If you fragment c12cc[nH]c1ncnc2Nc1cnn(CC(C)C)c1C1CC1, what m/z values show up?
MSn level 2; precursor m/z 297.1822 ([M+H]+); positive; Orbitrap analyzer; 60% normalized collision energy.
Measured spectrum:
m/z        Height     annotation
212.0807   35.7       C10H8N6+
211.0728   35.0       C10H7N6+
197.0821   66.6
147.0663   63.5
135.0663   57.4       C6H7N4+
134.0584   33.9       C6H6N4+
119.0475   60.4       C6H5N3+
118.0396   90.2       C6H4N3+
107.0601   53.7       C6H7N2+
80.0491    100.0
68.0491    50.2
57.0696    53.3       C4H9+
